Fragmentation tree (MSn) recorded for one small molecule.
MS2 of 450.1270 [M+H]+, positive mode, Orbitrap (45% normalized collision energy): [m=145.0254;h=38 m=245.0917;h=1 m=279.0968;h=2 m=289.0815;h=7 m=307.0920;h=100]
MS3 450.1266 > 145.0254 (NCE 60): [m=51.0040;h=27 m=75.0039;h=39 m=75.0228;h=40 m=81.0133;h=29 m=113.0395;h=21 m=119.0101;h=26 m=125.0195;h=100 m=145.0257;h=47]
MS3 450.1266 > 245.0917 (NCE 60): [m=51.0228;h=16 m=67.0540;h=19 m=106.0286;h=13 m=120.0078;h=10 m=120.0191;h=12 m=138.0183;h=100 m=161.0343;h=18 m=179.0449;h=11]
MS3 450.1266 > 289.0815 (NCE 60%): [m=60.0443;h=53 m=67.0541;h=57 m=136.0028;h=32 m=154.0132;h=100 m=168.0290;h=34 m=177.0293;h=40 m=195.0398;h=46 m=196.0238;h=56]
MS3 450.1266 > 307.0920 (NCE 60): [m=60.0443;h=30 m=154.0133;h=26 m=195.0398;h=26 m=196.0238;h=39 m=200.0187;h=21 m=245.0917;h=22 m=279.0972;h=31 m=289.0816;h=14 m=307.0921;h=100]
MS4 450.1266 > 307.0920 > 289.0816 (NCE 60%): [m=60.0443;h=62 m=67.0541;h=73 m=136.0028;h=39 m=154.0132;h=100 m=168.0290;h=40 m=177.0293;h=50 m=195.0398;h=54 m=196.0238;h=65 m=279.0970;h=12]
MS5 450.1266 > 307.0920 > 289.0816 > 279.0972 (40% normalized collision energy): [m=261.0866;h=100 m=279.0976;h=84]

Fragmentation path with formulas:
C21H19F3N3O5+ -(C8H6F3NO2)-> C13H13N2O3+
C21H19F3N3O5+ -(C7H6F3N)-> C14H13N2O5+
Empirical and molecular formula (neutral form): C21H18F3N3O5
Suggested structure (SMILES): O=C(NCc1c(F)cc(F)cc1F)c1cn2c(c(O)c1=O)C(=O)N1C3CCC(C3)OC1C2
Name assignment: Bictegravir
